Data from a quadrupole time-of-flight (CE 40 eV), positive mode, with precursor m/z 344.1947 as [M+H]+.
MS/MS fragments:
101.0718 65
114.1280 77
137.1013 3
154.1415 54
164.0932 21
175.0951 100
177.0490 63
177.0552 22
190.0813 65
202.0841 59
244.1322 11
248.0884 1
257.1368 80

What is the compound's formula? C17H24F3N3O
Which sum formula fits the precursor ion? C17H25F3N3O+
Best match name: N-({1-methyl-2-[4-(trifluoromethyl)phenyl]piperidin-3-yl}methyl)-2-(methylamino)acetamide
Please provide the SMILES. CNCC(=O)NCC1CCCN(C)C1c1ccc(C(F)(F)F)cc1
